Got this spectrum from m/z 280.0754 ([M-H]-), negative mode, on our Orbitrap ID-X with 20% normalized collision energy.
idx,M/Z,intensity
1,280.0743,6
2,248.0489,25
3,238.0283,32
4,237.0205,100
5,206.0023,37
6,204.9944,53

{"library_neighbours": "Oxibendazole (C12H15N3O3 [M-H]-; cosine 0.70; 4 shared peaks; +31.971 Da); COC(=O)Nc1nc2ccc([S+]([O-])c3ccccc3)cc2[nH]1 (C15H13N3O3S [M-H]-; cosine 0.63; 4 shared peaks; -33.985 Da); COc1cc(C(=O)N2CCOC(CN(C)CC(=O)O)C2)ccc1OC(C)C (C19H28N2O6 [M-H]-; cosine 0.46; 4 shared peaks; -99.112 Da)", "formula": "C12H15N3O3S", "precursor_ion": "C12H14N3O3S-", "fragments": "248.0489 C11H10N3O2S-, 238.0283 C9H8N3O3S-, 237.0205 C9H7N3O3S-, 206.0023 C8H4N3O2S-, 204.9944 C8H3N3O2S-", "class": "Organoheterocyclic compounds > Benzimidazoles", "smiles": "c12cc([S+]([O-])CCC)ccc1nc(NC(=O)OC)[nH]2", "name": "Ricobendazole", "reported_from": "Penicillium solitum"}
